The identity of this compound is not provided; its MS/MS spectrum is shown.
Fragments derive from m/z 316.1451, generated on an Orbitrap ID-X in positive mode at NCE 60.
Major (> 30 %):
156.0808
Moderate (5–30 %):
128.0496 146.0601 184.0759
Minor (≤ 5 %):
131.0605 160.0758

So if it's [M+H]+, the molecule itself is 316.1451 - 1.0073 = 315.1378 Da.
Exam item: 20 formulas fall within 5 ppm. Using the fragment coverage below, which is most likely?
C17H18FN3O2 -1.5 ppm, 100%
C20H17N3O +2.1 ppm, 100%
C18H22NO2P -3.1 ppm, 98%
C10H15F2N9O +3.4 ppm, 100%
C19H22ClNO -3.7 ppm, 98%
Tie-break: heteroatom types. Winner C20H17N3O (+2.1 ppm, RDBE 14); runner-up C17H18FN3O2 needs more element kinds.
Taking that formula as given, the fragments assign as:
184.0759 C12H10NO+, loss of C8H8N2
156.0808 C11H10N+, loss of C9H8N2O
128.0496 C9H6N+, loss of C11H12N2O
Q: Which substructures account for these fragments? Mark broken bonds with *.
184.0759 *C(=O)CCc1ccc2ccccc2n1
156.0808 *CCc1ccc2ccccc2n1
128.0496 *c1ccc2ccccc2n1
Compound: c1cc(CCC(=O)Nc2cccc3cc[nH]c23)nc2ccccc12; Formula: C20H17N3O
